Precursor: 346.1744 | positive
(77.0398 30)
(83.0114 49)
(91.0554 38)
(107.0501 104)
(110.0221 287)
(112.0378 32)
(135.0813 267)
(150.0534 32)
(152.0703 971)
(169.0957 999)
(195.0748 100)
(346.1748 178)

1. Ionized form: [M+H]+
2. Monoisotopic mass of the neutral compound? 345.1664
3. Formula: C16H22F3N3O2
4. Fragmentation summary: 169.0957 C6H12F3N2+, 152.0703 C8H10NO2+, 110.0221 C3H3F3N+
5. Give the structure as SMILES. CCOc1cccc(CNC(=O)NC2CCN(CC(F)(F)F)C2)c1
6. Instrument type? Bruker timsTOF Pro 2
7. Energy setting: 20/40/60 eV combined
8. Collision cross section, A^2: 180.7
